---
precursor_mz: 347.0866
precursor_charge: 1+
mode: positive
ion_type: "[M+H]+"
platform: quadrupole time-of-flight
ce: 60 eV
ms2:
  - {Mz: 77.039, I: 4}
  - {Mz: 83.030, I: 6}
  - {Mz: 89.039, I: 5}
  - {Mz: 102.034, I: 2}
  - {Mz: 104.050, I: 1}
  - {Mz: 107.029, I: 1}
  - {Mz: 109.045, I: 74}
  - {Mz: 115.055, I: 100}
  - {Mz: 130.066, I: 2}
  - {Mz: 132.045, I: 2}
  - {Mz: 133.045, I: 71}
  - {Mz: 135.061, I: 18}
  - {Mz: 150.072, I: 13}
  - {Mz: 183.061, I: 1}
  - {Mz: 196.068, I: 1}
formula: C17H15FN2O3S
rdbe: 11
groups: sulfonamide; benzene ring; aryl fluoride
smiles: O=S(=O)(Cc1noc2ccccc12)NC1(c2ccccc2F)CC1
